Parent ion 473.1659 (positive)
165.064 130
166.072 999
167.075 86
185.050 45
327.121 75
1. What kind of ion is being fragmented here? [M]+
2. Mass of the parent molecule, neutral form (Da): 473.1659
3. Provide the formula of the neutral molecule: C20H23N7O7
4. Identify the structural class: Organoheterocyclic compounds > Pteridines and derivatives > Pterins and derivatives
5. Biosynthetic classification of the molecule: Alkaloids > Pseudoalkaloids > pteridine alkaloids
6. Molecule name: Calcium levofolinate
7. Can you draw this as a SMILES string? Nc1nc(=O)c2c([nH]1)NCC(CNc1ccc(C(=O)NC(CCC(=O)O)C(=O)O)cc1)N2C=O
8. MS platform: Orbitrap ID-X
9. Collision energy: 20% (normalized)
